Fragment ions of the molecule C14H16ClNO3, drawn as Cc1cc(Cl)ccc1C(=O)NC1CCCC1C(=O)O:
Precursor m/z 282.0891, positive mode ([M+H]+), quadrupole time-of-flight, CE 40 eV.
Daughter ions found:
    89.039  5
    95.050  5
    99.000  2
    125.016  70
    153.011  100
Collision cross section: 163.7
